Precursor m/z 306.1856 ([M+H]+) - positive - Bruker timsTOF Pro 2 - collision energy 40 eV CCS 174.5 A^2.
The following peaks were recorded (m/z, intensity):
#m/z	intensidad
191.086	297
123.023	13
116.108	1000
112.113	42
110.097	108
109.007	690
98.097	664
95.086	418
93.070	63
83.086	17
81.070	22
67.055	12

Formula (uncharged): C13H27N3O3S
Deduced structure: C(N)C1CCCCC1NS(=O)(=O)N1CC(C)OC(C)C1
Substance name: N-[2-(aminomethyl)cyclohexyl]-2,6-dimethylmorpholine-4-sulfonamide
